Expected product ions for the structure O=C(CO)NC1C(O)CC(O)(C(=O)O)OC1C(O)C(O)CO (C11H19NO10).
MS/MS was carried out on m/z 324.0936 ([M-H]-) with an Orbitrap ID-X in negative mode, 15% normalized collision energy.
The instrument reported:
over 30%: 324.092 [C11H18NO10-] / 236.077 [C8H14NO7-] / 186.040 [C7H8NO5-] / 116.035 [C4H6NO3-] / 87.008 [C3H3O3-]
5 to 30%: 306.082 [C11H16NO9-]
up to 5%: 218.066 [C8H12NO6-] / 119.034 [C4H7O4-]
